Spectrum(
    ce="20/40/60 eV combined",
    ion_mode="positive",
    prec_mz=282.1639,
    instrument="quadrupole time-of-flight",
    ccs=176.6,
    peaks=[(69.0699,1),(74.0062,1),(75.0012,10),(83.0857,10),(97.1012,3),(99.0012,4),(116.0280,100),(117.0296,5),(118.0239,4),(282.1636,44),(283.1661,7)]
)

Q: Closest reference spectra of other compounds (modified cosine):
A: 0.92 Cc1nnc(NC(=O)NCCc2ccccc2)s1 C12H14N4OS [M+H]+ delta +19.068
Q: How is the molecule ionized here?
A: [M+H]+
Q: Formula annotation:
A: C14H23N3OS
Q: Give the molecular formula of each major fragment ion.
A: 116.0280 C3H6N3S+; 99.0012 C3H3N2S+; 83.0857 C6H11+
Q: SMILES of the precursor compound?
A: CCCCC1CCC(C(=O)Nc2nnc(C)s2)CC1
